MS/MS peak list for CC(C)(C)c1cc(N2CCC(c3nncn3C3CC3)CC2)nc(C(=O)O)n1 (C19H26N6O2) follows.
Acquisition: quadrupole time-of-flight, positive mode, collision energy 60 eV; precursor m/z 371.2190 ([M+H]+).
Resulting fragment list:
dominant (above 30% of base peak):
136.0886 149.0980 150.1033 162.1032 176.1187 178.1341 190.1344 216.1484 297.1826 311.1982
intermediate (5-30%):
134.0719 148.0872 163.1118 164.1185 229.1455 271.1665
